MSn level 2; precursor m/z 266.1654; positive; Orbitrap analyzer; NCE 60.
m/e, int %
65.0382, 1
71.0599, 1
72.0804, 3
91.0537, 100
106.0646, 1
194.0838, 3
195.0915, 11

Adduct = [M+H]+
Candidate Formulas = C17H19N3 (+0.9 ppm), C7H17F2N9 (+2.4 ppm), C9H23N5O2S (+3.3 ppm), C14H20FN3O (-3.5 ppm)
Formula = C17H19N3
Fragments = 91.0537 C7H7+
Rdbe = 10
Class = Phenylmethylamines
Name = antazoline
Smiles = c1ccc(CN(CC2=NCCN2)c2ccccc2)cc1
